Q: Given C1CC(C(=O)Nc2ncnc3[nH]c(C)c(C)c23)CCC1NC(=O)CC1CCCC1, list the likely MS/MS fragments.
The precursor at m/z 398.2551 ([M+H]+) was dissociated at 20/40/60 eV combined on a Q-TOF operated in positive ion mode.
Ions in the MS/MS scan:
strong (>30%): 126.092 [C7H12NO+] 163.098 [C8H11N4+]
medium (5-30%): 146.072 [C8H8N3+] 236.165 [C14H22NO2+] 270.172 [C15H20N5+] 398.256 [C22H32N5O2+]
weak (<5%): 81.070 [C6H9+] 83.086 [C6H11+]
CCS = 198.6
